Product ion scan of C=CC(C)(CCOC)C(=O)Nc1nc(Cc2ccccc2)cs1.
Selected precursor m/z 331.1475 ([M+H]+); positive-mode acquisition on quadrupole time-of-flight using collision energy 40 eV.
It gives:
Mass;RA;Annotation
67.0541;0.127;C5H7+
69.0698;0.168;C5H9+
79.0541;0.370;C6H7+
81.0698;1.000;C6H9+
95.0857;0.589;C7H11+
113.0170;0.101;C4H5N2S+
113.0963;0.191;C7H13O+
138.9964;0.850;C5H3N2OS+
203.0637;0.113;C11H11N2S+
217.0429;0.290;C11H9N2OS+
243.0954;0.187;C14H15N2S+
299.1215;0.250;C17H19N2OS+
CCS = 177.8
